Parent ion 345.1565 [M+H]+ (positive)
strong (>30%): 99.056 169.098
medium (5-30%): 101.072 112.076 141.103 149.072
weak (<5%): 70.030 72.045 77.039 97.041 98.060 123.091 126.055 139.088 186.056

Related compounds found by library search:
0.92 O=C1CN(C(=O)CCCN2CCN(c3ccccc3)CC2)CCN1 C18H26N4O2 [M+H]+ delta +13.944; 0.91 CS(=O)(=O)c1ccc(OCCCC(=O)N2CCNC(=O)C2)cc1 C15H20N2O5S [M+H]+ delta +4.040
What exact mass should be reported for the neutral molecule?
344.1485
Formulas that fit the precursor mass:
C18H16N8 (-1.7 ppm), C17H20N4O4 (+2.2 ppm), C12H21ClN8O2 (+4.7 ppm), C8H19F3N10S (+7.3 ppm); 60 CHNOPSFCl formulas within 10 ppm
Proposed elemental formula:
C17H20N4O4
What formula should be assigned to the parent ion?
C17H21N4O4+
What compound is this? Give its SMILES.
COc1ccc(-c2noc(CCCC(=O)N3CCNC(=O)C3)n2)cc1
Instrument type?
Bruker timsTOF Pro 2
Energy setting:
60 eV
CCS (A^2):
184.8
